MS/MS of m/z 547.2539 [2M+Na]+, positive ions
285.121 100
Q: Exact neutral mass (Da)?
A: 262.1317
Q: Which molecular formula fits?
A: C14H18N2O3
Q: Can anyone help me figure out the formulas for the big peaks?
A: 285.121 C14H18N2NaO3+
Q: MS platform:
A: Bruker timsTOF Pro 2
Q: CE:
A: 20/40/60 eV combined
Q: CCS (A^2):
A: 225.4
